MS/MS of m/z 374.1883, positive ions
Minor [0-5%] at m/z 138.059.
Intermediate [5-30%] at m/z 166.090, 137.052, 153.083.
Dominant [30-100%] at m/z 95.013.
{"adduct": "[M+H]+", "candidate_formulas": "C20H24FN3O3 (+2.3 ppm), C16H23N9S (+3.5 ppm), C14H25FN7O2P (+5.1 ppm), C11H28ClN7O5 (-8.1 ppm); 68 CHNOPSFCl formulas within 10 ppm", "formula": "C20H24FN3O3", "rdbe": "10", "smiles": "CC(C)C(NC(=O)c1ccco1)C(=O)N1CCCN(C)c2ccc(F)cc21", "instrument": "Bruker timsTOF Pro 2", "collision_energy": "60 eV", "ccs": "184.2"}
